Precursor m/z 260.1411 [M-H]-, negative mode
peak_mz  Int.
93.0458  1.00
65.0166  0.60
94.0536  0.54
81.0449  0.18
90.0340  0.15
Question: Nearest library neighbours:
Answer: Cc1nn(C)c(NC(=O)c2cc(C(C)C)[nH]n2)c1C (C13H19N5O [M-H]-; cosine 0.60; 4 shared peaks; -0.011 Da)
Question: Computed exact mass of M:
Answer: 261.1477
Question: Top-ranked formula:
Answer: C14H19N3O2
Question: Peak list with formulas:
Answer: 94.0536 C5H6N2-; 93.0458 C5H5N2-; 90.0340 C6H4N-
Question: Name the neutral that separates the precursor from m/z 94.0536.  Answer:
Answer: C9H12NO2
Question: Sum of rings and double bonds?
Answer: 7
Question: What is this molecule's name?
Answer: N-[1-(5-methylfuran-2-yl)ethyl]-5-(propan-2-yl)-1H-pyrazole-3-carboxamide
Question: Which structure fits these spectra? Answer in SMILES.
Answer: C(C)(NC(=O)c1cc(C(C)C)[nH]n1)c1ccc(C)o1
Question: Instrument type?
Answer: Bruker timsTOF Pro 2
Question: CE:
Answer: 60 eV
Question: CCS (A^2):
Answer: 173.6
